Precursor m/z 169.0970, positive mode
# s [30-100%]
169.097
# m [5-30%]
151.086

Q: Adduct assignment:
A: [M+H]+
Q: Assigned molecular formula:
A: C8H12N2O2
Q: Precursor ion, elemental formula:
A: C8H13N2O2+
Q: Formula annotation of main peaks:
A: 151.086 C8H11N2O+
Q: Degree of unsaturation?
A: 4
Q: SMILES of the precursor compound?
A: CC(C)(C)c1[nH]cnc1C(=O)O
Q: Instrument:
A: Orbitrap ID-X
Q: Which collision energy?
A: NCE 20
